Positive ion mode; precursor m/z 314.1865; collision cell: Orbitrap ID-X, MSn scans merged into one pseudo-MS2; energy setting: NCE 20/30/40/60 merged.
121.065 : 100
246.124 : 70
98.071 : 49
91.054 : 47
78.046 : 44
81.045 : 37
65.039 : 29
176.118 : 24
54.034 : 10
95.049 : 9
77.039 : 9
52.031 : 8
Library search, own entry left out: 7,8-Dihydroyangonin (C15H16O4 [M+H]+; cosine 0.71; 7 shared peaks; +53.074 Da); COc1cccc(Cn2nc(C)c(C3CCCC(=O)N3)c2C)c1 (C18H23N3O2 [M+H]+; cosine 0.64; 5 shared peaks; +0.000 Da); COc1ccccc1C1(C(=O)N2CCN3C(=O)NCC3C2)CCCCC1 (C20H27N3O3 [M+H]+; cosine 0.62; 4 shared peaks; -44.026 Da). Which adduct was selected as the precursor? [M+H]+. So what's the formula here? C18H23N3O2. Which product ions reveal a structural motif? 91.054 = benzyl/tropylium; 77.039 = phenyl. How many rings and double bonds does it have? 9. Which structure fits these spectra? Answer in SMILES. C1CCCC1n1ncc(NC(=O)Cc2cccc(OC)c2)c1C.
